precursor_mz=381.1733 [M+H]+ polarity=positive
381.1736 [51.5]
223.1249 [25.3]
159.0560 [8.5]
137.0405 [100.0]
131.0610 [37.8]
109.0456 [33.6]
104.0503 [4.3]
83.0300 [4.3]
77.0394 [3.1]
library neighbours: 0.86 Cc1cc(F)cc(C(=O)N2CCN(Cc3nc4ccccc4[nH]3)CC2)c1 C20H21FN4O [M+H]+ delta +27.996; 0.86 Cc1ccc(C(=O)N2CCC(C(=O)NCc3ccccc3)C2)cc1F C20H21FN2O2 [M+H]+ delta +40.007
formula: C21H21FN4O2
diagnostic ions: 109.0456 = fluorobenzyl
smiles: Cc1ccc(C(=O)N2CCN(C(=O)Cc3n[nH]c4ccccc34)CC2)cc1F
name: 1-[4-(3-fluoro-4-methylbenzoyl)piperazin-1-yl]-2-(1H-indazol-3-yl)ethan-1-one
instrument: Bruker timsTOF Pro 2
collision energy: stepped 20/40/60 eV
ccs: 190.6
